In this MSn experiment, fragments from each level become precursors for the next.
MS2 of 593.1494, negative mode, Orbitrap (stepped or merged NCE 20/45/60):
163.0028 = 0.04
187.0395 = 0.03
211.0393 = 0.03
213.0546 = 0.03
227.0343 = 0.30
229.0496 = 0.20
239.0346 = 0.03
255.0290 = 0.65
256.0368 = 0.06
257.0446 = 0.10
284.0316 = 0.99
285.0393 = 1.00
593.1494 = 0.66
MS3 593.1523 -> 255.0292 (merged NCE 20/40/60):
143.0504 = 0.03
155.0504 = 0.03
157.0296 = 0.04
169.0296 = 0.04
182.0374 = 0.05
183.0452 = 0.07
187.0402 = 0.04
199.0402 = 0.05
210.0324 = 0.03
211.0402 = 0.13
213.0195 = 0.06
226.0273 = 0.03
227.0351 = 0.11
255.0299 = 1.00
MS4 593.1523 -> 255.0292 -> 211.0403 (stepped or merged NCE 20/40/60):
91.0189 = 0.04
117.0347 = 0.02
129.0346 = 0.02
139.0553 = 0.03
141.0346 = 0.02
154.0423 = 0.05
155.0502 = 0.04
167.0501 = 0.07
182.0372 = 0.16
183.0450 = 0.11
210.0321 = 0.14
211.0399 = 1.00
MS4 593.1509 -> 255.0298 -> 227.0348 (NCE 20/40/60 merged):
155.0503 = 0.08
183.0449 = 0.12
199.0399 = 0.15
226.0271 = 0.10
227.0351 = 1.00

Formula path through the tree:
C27H29O15- -(C13H22O10)-> C14H7O5- -(CO2)-> C13H7O3-
C27H29O15- -(C13H22O10)-> C14H7O5- -(CO)-> C13H7O4-
ADDUCT: [M-H]-
FORMULA: C27H30O15
NP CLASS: Shikimates and Phenylpropanoids > Flavonoids
SMILES: CC1OC(OCC2OC(Oc3c(-c4ccc(O)cc4)oc4cc(O)cc(O)c4c3=O)C(O)C(O)C2O)C(O)C(O)C1O
NAME: Nicotiflorin
REPORTED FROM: Ginkgo biloba, Camellia sinensis, Prunus avium and 135 more
